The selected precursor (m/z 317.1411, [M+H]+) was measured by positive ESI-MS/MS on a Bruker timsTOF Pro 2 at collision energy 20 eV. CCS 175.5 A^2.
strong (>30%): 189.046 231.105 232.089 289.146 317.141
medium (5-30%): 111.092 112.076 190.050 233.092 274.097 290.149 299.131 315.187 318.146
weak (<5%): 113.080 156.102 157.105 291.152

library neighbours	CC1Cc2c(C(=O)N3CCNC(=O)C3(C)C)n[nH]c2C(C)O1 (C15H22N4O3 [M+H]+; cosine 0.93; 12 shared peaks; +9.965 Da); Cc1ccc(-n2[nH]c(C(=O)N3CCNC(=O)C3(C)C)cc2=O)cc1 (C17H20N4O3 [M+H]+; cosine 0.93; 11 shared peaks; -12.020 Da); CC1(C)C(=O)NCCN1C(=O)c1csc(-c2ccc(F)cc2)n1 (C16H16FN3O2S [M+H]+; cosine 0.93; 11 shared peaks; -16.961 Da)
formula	C16H17FN4O2
neutral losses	CO (carbon monoxide) to 289.146
rdbe	10
smiles	CC1(C)C(=O)NCCN1C(=O)c1ccn(-c2ccc(F)cc2)n1
